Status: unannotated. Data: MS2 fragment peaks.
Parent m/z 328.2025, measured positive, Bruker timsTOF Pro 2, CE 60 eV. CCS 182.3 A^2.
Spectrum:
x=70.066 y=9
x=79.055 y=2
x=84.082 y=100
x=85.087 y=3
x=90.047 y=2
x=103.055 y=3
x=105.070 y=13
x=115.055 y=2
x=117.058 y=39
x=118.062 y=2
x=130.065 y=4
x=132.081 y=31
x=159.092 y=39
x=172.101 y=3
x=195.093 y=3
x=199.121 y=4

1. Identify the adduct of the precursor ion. [M+H]+
2. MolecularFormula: C19H25N3O2
3. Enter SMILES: Cc1[nH]c(C2CCCN2CC2(CO)COC2)nc1-c1ccccc1
